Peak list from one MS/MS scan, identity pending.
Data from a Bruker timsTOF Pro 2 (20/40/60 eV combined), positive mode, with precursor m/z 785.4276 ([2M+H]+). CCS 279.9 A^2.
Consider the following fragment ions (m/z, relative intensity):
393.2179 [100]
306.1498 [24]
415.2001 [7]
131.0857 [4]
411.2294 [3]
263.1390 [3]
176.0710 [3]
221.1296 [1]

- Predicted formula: C24H28N2O3
- Compound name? N-[2-methyl-3-(morpholine-4-carbonyl)phenyl]-2-(1,2,3,4-tetrahydronaphthalen-1-yl)acetamide
- SMILES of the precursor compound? Cc1c(NC(=O)CC2CCCc3ccccc32)cccc1C(=O)N1CCOCC1
